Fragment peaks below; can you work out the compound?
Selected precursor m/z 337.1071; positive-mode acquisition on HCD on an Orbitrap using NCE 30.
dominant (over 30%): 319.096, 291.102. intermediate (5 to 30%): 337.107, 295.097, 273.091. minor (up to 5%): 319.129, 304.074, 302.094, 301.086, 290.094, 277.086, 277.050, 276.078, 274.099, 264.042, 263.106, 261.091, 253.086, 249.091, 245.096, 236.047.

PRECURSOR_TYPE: [M+H]+
Uncharged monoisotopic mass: 336.0998
Q: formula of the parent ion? C20H17O5+
Formula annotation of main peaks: 319.096 C20H15O4+; 301.086 C20H13O3+; 295.097 C18H15O4+; 291.102 C19H15O3+; 277.086 C18H13O3+; 276.078 C18H12O3+; 273.091 C19H13O2+; 263.106 C18H15O2+
What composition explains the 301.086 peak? C20H13O3+
Which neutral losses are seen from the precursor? H2O (water) to 319.096, H4O2 (two waters) to 301.086
Best-fit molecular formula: C20H16O5
Rings/DBs: 13
Assigned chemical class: Phenylpropanoids and polyketides > Angucyclines
What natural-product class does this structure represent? Polyketides; Polycyclic aromatic polyketides; Angucyclines
Groups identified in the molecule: ketone, alcohol, methoxy, benzene ring
Can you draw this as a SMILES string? COc1cccc2c1C(=O)c1ccc3c(c1C2=O)C(=O)CC(C)(O)C3
Which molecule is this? 8-O-methyltetrangomycin
It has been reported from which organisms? Streptomyces tsusimaensis, Streptomyces mediolani, among others
